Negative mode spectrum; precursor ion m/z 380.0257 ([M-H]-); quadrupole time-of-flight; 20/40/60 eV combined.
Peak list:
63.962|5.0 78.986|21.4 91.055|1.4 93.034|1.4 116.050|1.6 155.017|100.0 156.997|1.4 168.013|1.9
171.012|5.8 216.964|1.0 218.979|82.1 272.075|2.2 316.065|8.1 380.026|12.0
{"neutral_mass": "381.0341", "precursor_ion": "C16H14NO6S2-", "fragments": "218.979 C7H7O4S2-, 155.017 C7H7O2S-, 78.986 CH3O2S-, 63.962 O2S-", "formula": "C16H15NO6S2", "rdbe": "10", "groups": "carboxylic acid; aniline nitrogen; sulfonamide; benzene ring", "smiles": "CS(=O)(=O)c1ccccc1S(=O)(=O)N1c2ccccc2CC1C(=O)O"}
